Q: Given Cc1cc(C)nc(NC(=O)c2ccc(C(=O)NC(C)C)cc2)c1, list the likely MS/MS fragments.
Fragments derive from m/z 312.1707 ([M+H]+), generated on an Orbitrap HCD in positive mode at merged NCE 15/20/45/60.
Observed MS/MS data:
77.0382   31 = C6H5+, 79.0539   220 = C6H7+, 95.0488   68, 103.0175   103 = C7H3O+, 105.0331   92 = C7H5O+, 106.0648   189 = C7H8N+, 117.0695   35, 119.0726   26 = C8H9N+, 124.0754   143, 129.0444   40 = C8H5N2+, 134.0961   104 = C9H12N+, 147.0675   38 = C9H9NO+, 148.0390   44 = C8H6NO2+, 190.0862   130 = C11H12NO2+, 294.1602   87 = C18H20N3O+, 312.1707   1000 = C18H22N3O2+
